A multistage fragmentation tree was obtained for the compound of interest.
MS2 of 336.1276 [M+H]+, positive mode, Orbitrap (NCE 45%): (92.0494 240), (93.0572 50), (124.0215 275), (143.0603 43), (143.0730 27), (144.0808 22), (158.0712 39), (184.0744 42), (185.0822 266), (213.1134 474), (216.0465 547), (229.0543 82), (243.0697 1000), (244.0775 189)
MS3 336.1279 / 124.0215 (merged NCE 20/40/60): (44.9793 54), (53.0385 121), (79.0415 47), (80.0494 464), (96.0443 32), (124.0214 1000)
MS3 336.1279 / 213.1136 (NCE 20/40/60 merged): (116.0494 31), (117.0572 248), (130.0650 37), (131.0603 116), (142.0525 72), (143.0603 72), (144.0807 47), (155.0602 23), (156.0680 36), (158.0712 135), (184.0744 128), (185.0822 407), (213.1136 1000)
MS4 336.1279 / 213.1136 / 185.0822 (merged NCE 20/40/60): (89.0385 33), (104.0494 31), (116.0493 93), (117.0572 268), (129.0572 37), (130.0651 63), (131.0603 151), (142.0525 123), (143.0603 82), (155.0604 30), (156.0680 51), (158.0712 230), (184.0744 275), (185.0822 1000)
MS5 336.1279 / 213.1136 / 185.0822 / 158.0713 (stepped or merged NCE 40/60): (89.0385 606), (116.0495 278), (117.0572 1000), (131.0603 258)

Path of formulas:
C18H18N5S+, minus C12H12N4 gives C6H6NS+
C18H18N5S+, minus C6H5NS gives C12H13N4+, minus C2H4 gives C10H9N4+, minus CHN gives C9H8N3+
Question: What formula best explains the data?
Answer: C18H17N5S
Question: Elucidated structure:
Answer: CCn1c(SCc2cccnc2)nnc1-c1c[nH]c2ccccc12
